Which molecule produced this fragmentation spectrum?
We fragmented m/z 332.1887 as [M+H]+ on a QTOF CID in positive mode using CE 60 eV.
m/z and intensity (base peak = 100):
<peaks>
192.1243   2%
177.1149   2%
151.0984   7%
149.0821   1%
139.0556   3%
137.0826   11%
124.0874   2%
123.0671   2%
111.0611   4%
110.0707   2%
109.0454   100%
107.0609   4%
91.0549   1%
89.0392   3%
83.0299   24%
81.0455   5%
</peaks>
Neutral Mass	331.1808
Precursor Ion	C17H23FN5O+
Fragments	137.0826 C6H9N4+; 109.0454 C7H6F+; 83.0299 C5H4F+
Diagnostic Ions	109.0454 = fluorobenzyl
Formula	C17H22FN5O
Rdbe	9
Groups	methoxy; tertiary amine; benzene ring; piperazine; pyrimidine; aryl fluoride
Smiles	CNc1cc(N2CCN(Cc3cc(F)ccc3OC)CC2)ncn1
